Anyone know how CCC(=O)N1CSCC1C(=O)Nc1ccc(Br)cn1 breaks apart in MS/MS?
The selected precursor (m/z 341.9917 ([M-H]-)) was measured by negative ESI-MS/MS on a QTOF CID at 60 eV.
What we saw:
* 71.0498[30] C4H7O-
* 78.9183[100] Br-
* 84.9742[10] C3HOS-
* 112.0419[22] C5H6NO2-
* 170.9570[75] C5H4BrN2-
CCS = 170.6
